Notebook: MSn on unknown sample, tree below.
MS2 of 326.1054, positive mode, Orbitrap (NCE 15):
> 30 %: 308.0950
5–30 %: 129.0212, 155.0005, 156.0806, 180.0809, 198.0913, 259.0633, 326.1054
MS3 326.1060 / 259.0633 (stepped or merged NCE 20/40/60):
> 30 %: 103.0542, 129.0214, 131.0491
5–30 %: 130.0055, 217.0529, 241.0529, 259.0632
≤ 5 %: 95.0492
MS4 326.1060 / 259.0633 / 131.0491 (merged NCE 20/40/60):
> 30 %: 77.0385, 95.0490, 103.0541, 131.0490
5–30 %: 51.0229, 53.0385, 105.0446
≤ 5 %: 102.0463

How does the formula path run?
C18H17ClN3O+, minus C4H5N gives C14H12ClN2O+, minus C5H5ClN2 gives C9H7O+
Adduct: [M+H]+
Formula: C18H16ClN3O
Smiles: O=C(CC(c1ccccc1)n1cccc1)Nc1ccc(Cl)cn1
